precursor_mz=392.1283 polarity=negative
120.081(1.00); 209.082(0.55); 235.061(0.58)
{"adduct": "[M+Cl]-", "candidate_formulas": "C21H19N5O (-0.2 ppm), C10H21F6N5O2 (-2.9 ppm), C11H28N5O4PS (-3.0 ppm); 27 CHNOPSFCl formulas within 5 ppm", "formula": "C21H19N5O", "name": "1-(3,4-DIMETHYLPHENYL)-3-[2-(PYRIDIN-4-YL)IMIDAZO[1,2-A]PYRIDIN-3-YL]UREA", "smiles": "Cc1ccc(NC(=O)Nc2c(-c3ccncc3)nc3ccccn23)cc1C", "instrument": "Orbitrap ID-X", "collision_energy": "60% (normalized)"}
